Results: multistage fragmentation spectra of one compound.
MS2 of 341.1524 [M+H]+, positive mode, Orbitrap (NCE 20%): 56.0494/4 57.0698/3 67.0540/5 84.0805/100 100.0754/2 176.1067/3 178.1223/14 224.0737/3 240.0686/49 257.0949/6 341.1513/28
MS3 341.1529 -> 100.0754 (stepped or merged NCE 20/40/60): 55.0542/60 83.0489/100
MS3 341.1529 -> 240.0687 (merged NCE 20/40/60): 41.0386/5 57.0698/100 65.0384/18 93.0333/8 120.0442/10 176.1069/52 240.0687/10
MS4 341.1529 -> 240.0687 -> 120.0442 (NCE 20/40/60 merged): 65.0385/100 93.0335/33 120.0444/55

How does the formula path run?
C16H25N2O4S+ -(C11H15NO3S)-> C5H10NO+
C16H25N2O4S+ -(C5H11NO)-> C11H14NO3S+ -(C4H8O2S)-> C7H6NO+
Question: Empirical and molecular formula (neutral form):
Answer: C16H24N2O4S
Question: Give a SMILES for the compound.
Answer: CC(C)(C)C(=O)Nc1ccc(S(=O)(=O)NCC2CCCO2)cc1
